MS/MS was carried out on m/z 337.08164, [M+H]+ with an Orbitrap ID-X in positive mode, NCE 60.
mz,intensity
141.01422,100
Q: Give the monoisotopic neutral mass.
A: 336.0744
Q: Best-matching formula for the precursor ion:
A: C16H15F2N2O2S+
Q: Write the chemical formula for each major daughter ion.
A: 141.01422 C7H3F2O+
Q: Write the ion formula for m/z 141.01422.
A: C7H3F2O+
Q: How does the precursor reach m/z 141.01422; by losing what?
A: C9H12N2OS
Q: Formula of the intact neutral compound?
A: C16H14F2N2O2S
Q: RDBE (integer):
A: 10
Q: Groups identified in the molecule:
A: amide; ketone; benzene ring; thiazole; aryl fluoride
Q: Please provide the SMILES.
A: CC1(C)CC(=O)c2sc(NC(=O)c3c(F)cccc3F)nc2C1
